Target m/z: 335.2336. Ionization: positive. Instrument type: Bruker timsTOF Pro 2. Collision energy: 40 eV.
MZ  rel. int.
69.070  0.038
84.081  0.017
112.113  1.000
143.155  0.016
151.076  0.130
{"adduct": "[M+H]+", "candidate_formulas": "C19H30N2O3 (+2.0 ppm), C18H35ClO3 (-3.4 ppm), C17H27FN6 (-5.4 ppm); 16 CHNOPSFCl formulas within 10 ppm", "formula": "C19H30N2O3", "smiles": "COc1ccc(CCC(=O)N(C)C2CCN(C)C(C)C2)cc1OC"}
